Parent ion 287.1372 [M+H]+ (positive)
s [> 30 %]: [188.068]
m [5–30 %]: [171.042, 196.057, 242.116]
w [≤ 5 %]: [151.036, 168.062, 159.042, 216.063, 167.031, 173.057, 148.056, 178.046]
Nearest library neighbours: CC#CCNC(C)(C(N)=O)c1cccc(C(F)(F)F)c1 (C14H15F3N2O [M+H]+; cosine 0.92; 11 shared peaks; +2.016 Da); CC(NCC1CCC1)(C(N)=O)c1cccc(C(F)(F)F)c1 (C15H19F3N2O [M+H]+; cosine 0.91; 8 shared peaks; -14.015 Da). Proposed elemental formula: C14H17F3N2O. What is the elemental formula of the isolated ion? C14H18F3N2O+. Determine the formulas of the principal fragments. 242.116 C13H15F3N+, 196.057 C10H8F2NO+, 188.068 C9H9F3N+, 171.042 C9H6F3+, 168.062 C9H8F2N+. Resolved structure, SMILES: C=C(C)CNC(C)(C(N)=O)c1cccc(C(F)(F)F)c1. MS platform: Bruker timsTOF Pro 2. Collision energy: 40 eV.
